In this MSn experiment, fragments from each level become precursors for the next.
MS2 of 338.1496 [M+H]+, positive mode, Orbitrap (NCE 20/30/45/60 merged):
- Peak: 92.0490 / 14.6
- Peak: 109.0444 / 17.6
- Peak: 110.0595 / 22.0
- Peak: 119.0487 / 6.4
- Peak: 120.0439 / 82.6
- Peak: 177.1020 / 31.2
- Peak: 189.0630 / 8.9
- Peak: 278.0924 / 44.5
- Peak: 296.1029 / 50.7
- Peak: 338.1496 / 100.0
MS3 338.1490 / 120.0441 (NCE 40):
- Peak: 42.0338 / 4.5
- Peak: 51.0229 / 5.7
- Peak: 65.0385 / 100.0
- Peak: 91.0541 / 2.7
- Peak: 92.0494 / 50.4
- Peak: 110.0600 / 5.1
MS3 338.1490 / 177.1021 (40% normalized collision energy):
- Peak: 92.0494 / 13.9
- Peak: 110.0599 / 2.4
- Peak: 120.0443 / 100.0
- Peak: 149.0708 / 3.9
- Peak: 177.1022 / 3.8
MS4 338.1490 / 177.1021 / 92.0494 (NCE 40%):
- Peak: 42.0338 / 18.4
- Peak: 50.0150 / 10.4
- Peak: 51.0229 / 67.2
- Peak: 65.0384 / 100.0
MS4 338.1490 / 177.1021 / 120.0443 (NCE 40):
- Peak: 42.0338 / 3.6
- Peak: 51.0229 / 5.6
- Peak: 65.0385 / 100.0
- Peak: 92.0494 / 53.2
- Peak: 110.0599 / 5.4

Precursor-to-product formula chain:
C19H20N3O3+, minus C12H14N2O2 gives C7H6NO+
C19H20N3O3+, minus C9H7NO2 gives C10H13N2O+, minus C4H7NO gives C6H6N+
C19H20N3O3+, minus C9H7NO2 gives C10H13N2O+, minus C3H7N gives C7H6NO+
formula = C19H19N3O3
smiles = Cc1ccc(C(=O)NCCCNc2cc(=O)oc3ccccc23)cn1
